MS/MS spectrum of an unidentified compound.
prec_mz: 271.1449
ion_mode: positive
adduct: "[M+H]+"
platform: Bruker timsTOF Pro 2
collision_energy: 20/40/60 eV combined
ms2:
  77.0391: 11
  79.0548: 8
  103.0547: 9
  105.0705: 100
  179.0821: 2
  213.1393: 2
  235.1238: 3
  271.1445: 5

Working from [M+H]+: M = 271.1449 - 1.0073 = 270.1376 Da.
Accurate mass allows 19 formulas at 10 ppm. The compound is C16H18N2O2 (+2.9 ppm, 9 rings plus double bonds).
MS2 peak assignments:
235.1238 C16H15N2+, loss of two waters (H4O2)
105.0705 C8H9+, loss of C8H10N2O2
103.0547 C8H7+, loss of C8H12N2O2
79.0548 C6H7+, loss of C10H12N2O2
77.0391 C6H5+, loss of C10H14N2O2; phenyl
Explained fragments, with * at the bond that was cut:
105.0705 *Cc1ccccc1C
103.0547 *Cc1ccccc1C
Candidate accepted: Cc1ccccc1CNc1ccccc1NC(=O)CO, C16H18N2O2.
